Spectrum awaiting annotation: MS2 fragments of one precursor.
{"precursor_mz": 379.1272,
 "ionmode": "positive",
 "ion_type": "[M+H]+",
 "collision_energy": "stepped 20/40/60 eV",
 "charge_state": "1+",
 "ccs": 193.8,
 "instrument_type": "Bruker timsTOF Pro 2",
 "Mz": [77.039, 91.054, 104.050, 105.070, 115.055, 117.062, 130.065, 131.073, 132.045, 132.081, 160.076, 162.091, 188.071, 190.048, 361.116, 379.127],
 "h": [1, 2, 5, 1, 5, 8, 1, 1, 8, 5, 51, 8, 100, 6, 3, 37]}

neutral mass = 378.1191
formula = C19H17F3N2O3
groups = amide; lactam; benzene ring; trifluoromethyl
smiles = O=C(Nc1ccc(OCC(F)(F)F)cc1)c1cccc(N2CCCC2=O)c1
